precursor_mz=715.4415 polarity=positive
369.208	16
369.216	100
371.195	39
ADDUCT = [2M+Na]+
NEUTRAL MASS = 346.2256
FORMULA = C20H30N2O3
INSTRUMENT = Bruker timsTOF Pro 2
COLLISION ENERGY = 20 eV
CCS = 262.9
